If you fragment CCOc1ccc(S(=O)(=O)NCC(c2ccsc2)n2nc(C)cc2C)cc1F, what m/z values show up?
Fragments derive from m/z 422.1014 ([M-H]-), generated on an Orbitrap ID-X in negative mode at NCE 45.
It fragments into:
mz[82.9955]=19
mz[95.0608]=100
mz[107.0607]=3
mz[111.0243]=3
mz[125.0275]=7
mz[157.0762]=7
mz[173.9785]=2
mz[188.9892]=19
mz[191.0638]=46
mz[201.9971]=9
mz[203.0174]=12
mz[218.0283]=40
